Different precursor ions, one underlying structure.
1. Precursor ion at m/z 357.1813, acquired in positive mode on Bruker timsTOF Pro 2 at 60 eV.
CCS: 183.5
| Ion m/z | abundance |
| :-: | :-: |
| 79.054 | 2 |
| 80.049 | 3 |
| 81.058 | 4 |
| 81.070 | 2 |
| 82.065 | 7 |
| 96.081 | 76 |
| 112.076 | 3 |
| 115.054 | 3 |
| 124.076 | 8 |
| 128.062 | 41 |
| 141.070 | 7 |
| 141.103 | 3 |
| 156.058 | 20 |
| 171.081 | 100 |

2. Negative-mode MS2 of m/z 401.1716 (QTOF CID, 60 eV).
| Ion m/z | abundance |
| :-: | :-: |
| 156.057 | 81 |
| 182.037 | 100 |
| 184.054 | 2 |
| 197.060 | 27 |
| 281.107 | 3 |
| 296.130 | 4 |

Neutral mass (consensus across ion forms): 356.1740 from 357.1813 as [M+H]+, 356.1734 from 401.1716 as [M+HCOO]-
{"formula": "C20H24N2O4", "fragments": "from the [M+HCOO]- precursor, 296.130 C18H18NO3-, 197.060 C13H9O2-, 182.037 C12H6O2-, 156.057 C11H8O-", "smiles": "COc1ccc2cccc(CC(=O)N3CCCC(O)(CC(N)=O)C3)c2c1"}
